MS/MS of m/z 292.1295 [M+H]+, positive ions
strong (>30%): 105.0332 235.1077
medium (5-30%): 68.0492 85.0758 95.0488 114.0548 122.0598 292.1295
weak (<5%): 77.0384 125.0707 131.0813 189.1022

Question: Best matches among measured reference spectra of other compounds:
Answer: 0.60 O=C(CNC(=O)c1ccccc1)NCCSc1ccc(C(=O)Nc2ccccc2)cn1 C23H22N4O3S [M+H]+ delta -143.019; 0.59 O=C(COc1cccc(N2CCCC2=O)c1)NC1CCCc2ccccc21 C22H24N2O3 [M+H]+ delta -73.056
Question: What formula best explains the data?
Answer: C14H17N3O4
Question: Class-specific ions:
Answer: 105.0332 = benzoyl, 77.0384 = phenyl
Question: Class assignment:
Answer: Carboxylic acids and derivatives
Question: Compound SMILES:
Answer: NCC(=O)N1CC(NC(=O)c2ccccc2)CC1C(=O)O
Question: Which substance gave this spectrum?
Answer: Danegaptide
Question: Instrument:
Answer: Orbitrap ID-X
Question: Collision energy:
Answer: NCE 20/30/60 merged
